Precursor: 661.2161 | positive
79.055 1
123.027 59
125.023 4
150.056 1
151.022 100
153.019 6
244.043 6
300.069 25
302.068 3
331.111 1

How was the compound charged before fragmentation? [2M+H]+. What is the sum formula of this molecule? C17H18N2O3S. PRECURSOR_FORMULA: C34H37N4O6S2+. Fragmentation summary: 300.069 C16H14NO3S+; 244.043 C13H10NO2S+; 151.022 C8H7OS+; 123.027 C7H7S+. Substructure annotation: amide, methoxy, benzene ring, thiophene. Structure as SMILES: CNC(=O)c1ccc(OC)c(NC(=O)c2sccc2C2CC2)c1. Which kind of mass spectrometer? Bruker timsTOF Pro 2. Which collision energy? 60 eV. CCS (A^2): 239.2.
